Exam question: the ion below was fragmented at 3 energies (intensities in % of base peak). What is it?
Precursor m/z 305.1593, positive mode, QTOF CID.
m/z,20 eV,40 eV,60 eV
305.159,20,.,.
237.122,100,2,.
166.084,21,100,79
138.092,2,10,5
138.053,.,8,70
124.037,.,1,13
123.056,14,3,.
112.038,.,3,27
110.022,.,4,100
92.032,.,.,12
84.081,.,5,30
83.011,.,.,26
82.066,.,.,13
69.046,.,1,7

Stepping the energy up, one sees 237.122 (C10H16F3N2O+) lose its lead to 110.022 (C3H3F3N+).
Ion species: [M+H]+
Major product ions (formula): 237.122 C10H16F3N2O+, 166.084 C7H11F3N+, 138.053 C5H7F3N+, 124.037 C4H5F3N+, 123.056 C6H7N2O+, 112.038 C3H5F3N+, 110.022 C3H3F3N+, 92.032 C3H4F2N+
Assigned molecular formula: C13H19F3N4O
SMILES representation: O=C(CCn1cccn1)NC1CCCN(CC(F)(F)F)C1
